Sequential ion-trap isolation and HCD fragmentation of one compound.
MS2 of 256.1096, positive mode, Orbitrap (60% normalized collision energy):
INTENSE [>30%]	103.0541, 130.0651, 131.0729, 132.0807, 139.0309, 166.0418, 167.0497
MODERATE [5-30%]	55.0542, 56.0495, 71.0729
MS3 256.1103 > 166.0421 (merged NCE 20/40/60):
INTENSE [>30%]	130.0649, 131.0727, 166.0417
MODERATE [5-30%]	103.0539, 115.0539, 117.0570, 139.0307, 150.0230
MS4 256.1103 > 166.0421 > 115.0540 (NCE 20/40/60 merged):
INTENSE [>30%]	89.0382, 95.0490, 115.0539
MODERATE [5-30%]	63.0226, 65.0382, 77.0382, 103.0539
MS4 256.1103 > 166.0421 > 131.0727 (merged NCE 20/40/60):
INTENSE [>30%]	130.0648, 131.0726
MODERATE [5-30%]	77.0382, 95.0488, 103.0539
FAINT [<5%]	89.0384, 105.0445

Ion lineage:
C13H19ClNO2+ -(C4H10O2)-> C9H9ClN+ -(ClH2N)-> C9H7+
C13H19ClNO2+ -(C4H10O2)-> C9H9ClN+ -(Cl)-> C9H9N+
Adduct: [M+H]+
Formula: C13H18ClNO2
Class: Organoheterocyclic compounds / Oxazinanes
Smiles: CC1NC(C)(C)COC1(O)c1cccc(Cl)c1
Name: Radafaxine
